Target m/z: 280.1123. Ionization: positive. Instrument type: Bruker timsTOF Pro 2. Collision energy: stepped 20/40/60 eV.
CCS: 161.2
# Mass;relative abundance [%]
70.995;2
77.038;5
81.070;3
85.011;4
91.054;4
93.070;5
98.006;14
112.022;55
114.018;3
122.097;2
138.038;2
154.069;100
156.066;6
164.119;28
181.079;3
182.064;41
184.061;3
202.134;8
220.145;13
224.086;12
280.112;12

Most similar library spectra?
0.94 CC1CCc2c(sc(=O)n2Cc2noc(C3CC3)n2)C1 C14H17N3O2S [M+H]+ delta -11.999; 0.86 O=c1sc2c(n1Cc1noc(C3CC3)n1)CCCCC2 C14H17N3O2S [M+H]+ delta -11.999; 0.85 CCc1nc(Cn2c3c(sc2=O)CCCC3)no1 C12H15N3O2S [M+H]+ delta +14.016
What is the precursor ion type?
[M+H]+
Exact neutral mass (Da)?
279.1041
What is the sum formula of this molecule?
C13H17N3O2S
Assigned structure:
C1CC(C)Cc2sc(=O)n(Cc3noc(CC)n3)c21
